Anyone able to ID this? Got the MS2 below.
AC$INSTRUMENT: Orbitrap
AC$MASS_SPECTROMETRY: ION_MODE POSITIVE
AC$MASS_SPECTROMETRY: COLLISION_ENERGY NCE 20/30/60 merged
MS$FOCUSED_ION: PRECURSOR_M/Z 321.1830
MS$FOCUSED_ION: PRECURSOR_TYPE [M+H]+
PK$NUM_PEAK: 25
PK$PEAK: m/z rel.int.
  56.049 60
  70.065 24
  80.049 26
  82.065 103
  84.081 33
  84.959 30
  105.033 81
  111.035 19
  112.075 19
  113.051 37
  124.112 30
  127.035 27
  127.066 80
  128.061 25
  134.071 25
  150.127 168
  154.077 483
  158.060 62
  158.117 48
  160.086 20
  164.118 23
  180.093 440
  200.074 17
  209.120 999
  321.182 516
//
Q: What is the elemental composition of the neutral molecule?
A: C15H21FN6O
Q: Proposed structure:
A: Fc1c(C)ncnc1N1CCN(Cc2nc(C(C)C)no2)CC1
